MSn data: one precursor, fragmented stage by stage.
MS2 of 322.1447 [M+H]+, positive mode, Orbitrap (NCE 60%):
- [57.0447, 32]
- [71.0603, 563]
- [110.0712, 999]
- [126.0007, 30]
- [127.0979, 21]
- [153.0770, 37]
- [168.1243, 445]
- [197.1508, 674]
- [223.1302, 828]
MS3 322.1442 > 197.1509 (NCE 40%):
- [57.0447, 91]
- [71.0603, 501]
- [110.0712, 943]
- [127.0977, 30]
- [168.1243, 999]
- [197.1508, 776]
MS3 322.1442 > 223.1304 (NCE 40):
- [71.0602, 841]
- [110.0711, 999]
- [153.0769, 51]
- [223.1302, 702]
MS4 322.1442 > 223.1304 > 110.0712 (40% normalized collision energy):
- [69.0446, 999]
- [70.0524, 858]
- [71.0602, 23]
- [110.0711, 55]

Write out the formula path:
C13H20N7OS+ -(C5H3NOS)-> C8H17N6+
C13H20N7OS+ -(C4H5NS)-> C9H15N6O+
1. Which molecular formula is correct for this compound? C13H19N7OS
2. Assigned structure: CN(C)c1nc(CNC(=O)Nc2cccs2)nc(N(C)C)n1
